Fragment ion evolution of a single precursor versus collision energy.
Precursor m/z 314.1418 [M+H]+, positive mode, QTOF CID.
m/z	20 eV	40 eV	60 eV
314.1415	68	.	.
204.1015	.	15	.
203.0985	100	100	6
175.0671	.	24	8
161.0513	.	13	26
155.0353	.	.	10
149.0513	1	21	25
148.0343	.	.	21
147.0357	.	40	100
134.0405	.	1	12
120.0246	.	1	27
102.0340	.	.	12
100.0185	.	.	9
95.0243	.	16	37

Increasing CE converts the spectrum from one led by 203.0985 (C12H12FN2+) to one led by 147.0357 (C8H4FN2+).
1. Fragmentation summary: 203.0985 C12H12FN2+; 175.0671 C10H8FN2+; 161.0513 C9H6FN2+; 149.0513 C8H6FN2+; 147.0357 C8H4FN2+; 134.0405 C8H5FN+; 120.0246 C7H3FN+; 102.0340 C7H4N+
2. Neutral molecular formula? C16H16FN5O
3. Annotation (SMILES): N#Cc1ccc(N2CCCC(NC(=O)c3cc[nH]n3)C2)c(F)c1
